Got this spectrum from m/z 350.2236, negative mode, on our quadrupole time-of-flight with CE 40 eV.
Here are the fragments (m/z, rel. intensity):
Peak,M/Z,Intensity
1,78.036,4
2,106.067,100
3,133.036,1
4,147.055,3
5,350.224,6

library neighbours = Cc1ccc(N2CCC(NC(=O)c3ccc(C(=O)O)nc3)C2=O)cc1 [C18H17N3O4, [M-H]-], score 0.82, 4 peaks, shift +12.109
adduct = [M-H]-
formula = C22H29N3O
fragments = 147.055 C8H7N2O-; 106.067 C7H8N-; 78.036 C5H4N-
groups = amide; tertiary amine; benzene ring
smiles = N(CC(C(C)C)N1CCc2ccccc2C1)C(=O)c1cc[nH]c1C1CC1
